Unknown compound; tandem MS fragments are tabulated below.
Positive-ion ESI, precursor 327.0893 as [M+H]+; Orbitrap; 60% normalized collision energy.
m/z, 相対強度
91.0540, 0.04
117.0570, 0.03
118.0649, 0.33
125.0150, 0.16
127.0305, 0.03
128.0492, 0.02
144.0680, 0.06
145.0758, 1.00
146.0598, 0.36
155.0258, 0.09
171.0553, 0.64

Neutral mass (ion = [M+H]+): 327.0893 - 1.0073 = 326.0820 Da.
Accurate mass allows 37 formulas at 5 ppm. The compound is C18H15ClN2O2 (-0.6 ppm, 12 rings plus double bonds).
Can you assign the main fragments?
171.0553 C10H7N2O+, loss of C8H9ClO
155.0258 C8H8ClO+, loss of C10H8N2O
146.0598 C9H8NO+, loss of C9H8ClNO
145.0758 C9H9N2+, loss of C9H7ClO2
144.0680 C9H8N2+, loss of C9H8ClO2
125.0150 C7H6Cl+, loss of C11H10N2O2; chlorobenzyl
118.0649 C8H8N+, loss of C10H8ClNO2
Fragment-to-structure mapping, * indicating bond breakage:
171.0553 *C(=O)Nc1cncc2ccccc12
155.0258 *Cc1cc(Cl)ccc1OC
145.0758 *Nc1cncc2ccccc12
144.0680 *Nc1cncc2ccccc12
Identification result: 2-(5-chloro-2-methoxyphenyl)-N-(isoquinolin-4-yl)acetamide (C18H15ClN2O2) with SMILES COc1ccc(Cl)cc1CC(=O)Nc1cncc2ccccc12.
